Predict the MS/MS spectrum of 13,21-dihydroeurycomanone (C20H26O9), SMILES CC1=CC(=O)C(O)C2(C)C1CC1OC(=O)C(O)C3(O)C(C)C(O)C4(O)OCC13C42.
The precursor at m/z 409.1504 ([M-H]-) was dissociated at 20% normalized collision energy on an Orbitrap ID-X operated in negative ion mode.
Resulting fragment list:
137.060: 2 | 167.071: 2 | 271.133: 4 | 277.107: 16 | 289.143: 100
299.128: 3 | 317.138: 76 | 361.128: 35 | 365.160: 2 | 391.139: 12
409.150: 4
